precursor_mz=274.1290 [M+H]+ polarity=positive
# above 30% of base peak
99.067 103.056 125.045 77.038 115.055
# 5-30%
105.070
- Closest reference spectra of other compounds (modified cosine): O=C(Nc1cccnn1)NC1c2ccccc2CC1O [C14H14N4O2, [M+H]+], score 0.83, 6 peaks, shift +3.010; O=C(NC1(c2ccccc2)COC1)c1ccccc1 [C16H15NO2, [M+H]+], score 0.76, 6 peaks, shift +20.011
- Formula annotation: C13H15N5O2
- Formula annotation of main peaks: 125.045 C4H5N4O+; 103.056 C8H7+; 99.067 C3H7N4+
- Are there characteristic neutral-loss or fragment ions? 77.038 = phenyl
- What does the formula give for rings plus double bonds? 9
- SMILES: Cn1ncnc1NC(=O)NC1c2ccccc2CC1O
- Proposed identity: 1-[(1S,2R)-2-hydroxy-2,3-dihydro-1H-inden-1-yl]-3-(1-methyl-1H-1,2,4-triazol-5-yl)urea
- MS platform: Bruker timsTOF Pro 2
- CE: 60 eV
- CCS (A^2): 157.6
